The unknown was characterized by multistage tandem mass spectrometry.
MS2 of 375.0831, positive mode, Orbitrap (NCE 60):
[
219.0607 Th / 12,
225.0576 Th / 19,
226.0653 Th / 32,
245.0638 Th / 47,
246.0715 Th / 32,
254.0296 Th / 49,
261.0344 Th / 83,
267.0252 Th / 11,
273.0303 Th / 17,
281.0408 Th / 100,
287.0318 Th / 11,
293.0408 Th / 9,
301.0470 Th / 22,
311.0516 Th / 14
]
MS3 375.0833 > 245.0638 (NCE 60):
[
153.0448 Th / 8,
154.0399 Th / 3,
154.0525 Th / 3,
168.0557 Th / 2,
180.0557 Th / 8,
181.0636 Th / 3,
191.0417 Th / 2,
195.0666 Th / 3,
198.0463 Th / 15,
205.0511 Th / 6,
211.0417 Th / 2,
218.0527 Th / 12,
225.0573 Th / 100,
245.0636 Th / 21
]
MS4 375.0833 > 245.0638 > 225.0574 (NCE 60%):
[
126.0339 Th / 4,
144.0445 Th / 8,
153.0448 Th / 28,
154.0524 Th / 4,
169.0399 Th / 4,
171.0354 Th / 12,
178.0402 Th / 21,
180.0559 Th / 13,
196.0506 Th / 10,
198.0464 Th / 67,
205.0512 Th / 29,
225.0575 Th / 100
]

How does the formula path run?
C15H15ClF3N4O2+ -(C3H8ClFO2)-> C12H7F2N4+ -(FH)-> C12H6FN4+
Adduct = [M+H]+
Formula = C15H14ClF3N4O2
Smiles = Cc1[nH]c2c(N3CCOC(CO)C3)c(C#N)c(C(F)(F)F)nc2c1Cl
